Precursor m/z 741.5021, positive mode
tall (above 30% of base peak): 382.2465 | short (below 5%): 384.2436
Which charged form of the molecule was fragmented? [2M+Na]+. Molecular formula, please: C21H33N3O2. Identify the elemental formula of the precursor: C42H66N6NaO4+. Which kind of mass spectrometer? Bruker timsTOF Pro 2. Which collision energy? 20 eV. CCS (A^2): 278.6.
